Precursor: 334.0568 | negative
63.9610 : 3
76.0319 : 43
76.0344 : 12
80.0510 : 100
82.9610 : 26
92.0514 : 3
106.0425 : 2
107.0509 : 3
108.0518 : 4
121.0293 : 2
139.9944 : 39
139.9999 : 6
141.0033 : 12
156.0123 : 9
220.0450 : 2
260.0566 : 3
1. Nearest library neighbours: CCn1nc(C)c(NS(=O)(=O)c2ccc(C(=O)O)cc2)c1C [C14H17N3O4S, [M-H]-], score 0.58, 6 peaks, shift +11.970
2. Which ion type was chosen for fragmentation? [M-H]-
3. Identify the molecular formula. C13H15F2NO5S
4. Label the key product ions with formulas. 156.0123 C6H6NO2S-; 80.0510 C5H6N-; 76.0319 C6H4-
5. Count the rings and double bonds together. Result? 6
6. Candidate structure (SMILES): COc1ccc(S(=O)(=O)NC2(C)CC(F)(F)C2)cc1C(=O)O
7. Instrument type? Bruker timsTOF Pro 2
8. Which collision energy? 60 eV
9. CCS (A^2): 171.2
